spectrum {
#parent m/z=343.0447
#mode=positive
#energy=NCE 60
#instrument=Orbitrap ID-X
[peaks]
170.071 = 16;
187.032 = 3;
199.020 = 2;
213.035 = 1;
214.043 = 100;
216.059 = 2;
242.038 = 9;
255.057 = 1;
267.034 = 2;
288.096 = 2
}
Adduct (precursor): [M+H-2H2O]+. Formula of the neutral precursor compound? C17H19BrN2O3. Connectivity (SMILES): CC12CCCCC1C2C(=O)NN=Cc1cc2c(cc1Br)OCO2.
